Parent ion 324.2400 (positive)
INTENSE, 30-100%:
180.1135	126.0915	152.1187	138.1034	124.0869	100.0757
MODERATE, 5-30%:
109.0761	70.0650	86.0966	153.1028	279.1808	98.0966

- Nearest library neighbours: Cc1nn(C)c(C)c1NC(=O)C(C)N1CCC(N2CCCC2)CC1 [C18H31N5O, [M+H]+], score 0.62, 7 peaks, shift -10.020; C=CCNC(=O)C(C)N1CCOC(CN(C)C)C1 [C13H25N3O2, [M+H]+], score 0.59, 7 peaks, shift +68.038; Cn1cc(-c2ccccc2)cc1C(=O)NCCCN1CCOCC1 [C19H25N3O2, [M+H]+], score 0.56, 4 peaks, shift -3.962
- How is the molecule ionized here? [M+H]+
- Monoisotopic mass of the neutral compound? 323.2321
- MolecularFormula: C16H29N5O2
- Peak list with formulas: 180.1135 C9H14N3O+, 152.1187 C8H14N3+, 138.1034 C7H12N3+, 126.0915 C7H12NO+, 124.0869 C6H10N3+
- Any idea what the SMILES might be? Cc1nn(C)c(C)c1NC(=O)C(C)N1CCOC(CN(C)C)C1
- Instrument: Bruker timsTOF Pro 2
- Energy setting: 40 eV
- Collision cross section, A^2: 177.3
